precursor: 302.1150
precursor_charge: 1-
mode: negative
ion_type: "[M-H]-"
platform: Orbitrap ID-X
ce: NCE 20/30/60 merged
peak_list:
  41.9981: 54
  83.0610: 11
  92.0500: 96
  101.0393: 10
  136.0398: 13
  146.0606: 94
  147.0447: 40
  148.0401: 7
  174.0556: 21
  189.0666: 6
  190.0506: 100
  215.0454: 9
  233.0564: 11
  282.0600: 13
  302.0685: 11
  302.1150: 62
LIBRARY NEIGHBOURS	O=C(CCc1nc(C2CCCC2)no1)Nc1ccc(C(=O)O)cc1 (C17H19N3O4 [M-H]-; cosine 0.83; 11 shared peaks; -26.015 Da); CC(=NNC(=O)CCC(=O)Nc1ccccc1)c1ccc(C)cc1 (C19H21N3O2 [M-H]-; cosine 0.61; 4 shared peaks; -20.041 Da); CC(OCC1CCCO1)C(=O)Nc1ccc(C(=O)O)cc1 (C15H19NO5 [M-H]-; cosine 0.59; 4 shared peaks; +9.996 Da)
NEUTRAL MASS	303.1219
FORMULA	C15H17N3O4
FRAGMENTS	190.0506 C10H8NO3-; 147.0447 C9H7O2-; 146.0606 C9H8NO-; 92.0500 C6H6N-; 41.9981 CNO-
DIAGNOSTIC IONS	41.9981 = cyanate
GROUPS	carboxylic acid, amide, benzene ring
SMILES	CC(C)c1noc(CCC(=O)Nc2ccc(C(=O)O)cc2)n1
